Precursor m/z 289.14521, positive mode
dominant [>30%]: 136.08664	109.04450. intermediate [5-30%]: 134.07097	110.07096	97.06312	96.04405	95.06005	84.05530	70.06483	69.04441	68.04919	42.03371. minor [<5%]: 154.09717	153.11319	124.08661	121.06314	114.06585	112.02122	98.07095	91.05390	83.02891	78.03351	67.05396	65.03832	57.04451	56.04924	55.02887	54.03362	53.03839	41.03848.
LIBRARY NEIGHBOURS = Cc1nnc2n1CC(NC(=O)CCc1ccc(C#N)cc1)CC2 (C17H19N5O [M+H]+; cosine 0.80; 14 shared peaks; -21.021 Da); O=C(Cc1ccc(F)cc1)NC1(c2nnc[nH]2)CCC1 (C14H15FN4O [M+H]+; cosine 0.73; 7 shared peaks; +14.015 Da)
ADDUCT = [M+H]+
FORMULA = C15H17FN4O
PRECURSOR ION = C15H18FN4O+
DIAGNOSTIC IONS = 109.04450 = fluorobenzyl
SMILES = Cc1nc2n(n1)CC(NC(=O)Cc1ccc(F)cc1)CC2
NAME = 2-(4-fluorophenyl)-N-{2-methyl-5H,6H,7H,8H-[1,2,4]triazolo[1,5-a]pyridin-6-yl}acetamide
INSTRUMENT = Orbitrap ID-X
COLLISION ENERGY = NCE 60%
